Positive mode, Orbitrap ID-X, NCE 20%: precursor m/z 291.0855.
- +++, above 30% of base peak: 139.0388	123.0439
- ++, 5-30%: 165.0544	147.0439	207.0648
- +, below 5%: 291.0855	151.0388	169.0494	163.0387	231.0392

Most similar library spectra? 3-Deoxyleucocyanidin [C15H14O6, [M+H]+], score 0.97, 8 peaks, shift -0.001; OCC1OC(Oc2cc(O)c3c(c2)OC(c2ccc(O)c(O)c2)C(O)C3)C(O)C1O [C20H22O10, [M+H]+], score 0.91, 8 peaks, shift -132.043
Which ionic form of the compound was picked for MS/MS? [M+H]+
Based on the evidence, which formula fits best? C15H14O6
Annotate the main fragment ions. 165.0544 C9H9O3+; 147.0439 C9H7O2+; 139.0388 C7H7O3+; 123.0439 C7H7O2+
Lost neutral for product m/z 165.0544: C6H6O3
Canonical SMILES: c12c(O)cc(O)cc1OC(c1ccc(O)c(O)c1)C(O)C2
What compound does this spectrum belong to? (+)-catechin
Which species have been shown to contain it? Camellia sinensis, Vitis vinifera, Malus pumila, Malus domestica and others
